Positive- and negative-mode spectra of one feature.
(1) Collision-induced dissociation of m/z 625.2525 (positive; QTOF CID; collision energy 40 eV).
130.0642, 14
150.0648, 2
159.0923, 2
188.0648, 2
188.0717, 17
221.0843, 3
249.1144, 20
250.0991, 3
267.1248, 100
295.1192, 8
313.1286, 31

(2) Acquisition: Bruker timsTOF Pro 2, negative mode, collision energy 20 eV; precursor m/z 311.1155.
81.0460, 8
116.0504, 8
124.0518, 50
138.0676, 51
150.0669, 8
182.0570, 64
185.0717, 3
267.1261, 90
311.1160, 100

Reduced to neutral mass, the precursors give 312.1226 from 625.2525 as [2M+H]+; 312.1228 from 311.1155 as [M-H]-.
Which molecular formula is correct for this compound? C16H16N4O3. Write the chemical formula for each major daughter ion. from the [M-H]- precursor, 267.1261 C15H15N4O-, 182.0570 C7H8N3O3-, 150.0669 C7H8N3O-, 138.0676 C6H8N3O-, 124.0518 C5H6N3O-. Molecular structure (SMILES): Cc1cc(C(=O)NC(Cc2c[nH]c3ccccc23)C(=O)O)n[nH]1.
